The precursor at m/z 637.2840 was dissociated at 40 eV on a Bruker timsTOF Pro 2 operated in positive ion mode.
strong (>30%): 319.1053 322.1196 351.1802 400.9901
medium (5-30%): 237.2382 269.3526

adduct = [2M+H]+
formula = C17H19FN2O3
rdbe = 9
